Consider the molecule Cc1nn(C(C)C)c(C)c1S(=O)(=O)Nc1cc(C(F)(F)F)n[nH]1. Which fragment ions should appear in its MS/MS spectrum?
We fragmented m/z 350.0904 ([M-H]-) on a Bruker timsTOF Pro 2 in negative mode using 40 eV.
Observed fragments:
Large | 137.1086 [C8H13N2-] 201.0703 [C8H13N2O2S-]
Medium | 95.0617 [C5H7N2-] 149.0206
Small | 94.0538 100.0002 [C4F2N-] 120.0062 [C4HF3N-] 159.0226 [C5H7N2O2S-]
